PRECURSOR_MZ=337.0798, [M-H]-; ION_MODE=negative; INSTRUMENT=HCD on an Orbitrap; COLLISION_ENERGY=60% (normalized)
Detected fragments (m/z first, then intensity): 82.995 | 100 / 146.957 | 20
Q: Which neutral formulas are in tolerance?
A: C14H18N4O2S2 (-0.1 ppm), C8H17F3N4O5S (-0.3 ppm), C14H24ClO3PS (-0.5 ppm); 54 CHNOPSFCl formulas within 5 ppm
Q: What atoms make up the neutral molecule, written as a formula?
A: C14H18N4O2S2
Q: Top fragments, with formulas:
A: 82.995 C4H3S-
Q: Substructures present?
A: sulfonamide, pyrrolidine, thiophene, pyrimidine
Q: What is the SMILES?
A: Cc1nc(N2CCCC2)nc(C)c1NS(=O)(=O)c1cccs1
